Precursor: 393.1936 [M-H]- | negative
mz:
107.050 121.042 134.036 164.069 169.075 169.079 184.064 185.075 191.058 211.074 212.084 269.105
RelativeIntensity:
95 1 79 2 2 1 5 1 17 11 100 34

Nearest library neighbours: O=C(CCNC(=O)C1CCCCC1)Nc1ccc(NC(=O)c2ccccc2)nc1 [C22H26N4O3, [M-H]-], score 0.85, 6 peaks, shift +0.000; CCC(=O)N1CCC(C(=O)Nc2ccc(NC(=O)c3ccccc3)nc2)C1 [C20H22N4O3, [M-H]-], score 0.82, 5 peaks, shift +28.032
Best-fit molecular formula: C22H26N4O3
Assign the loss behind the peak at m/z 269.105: C8H12O
Annotated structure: O=C(CCC1CCCC1)NCC(=O)Nc1ccc(NC(=O)c2ccccc2)nc1
Instrument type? Bruker timsTOF Pro 2
CE: 60 eV
CCS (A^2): 214.5
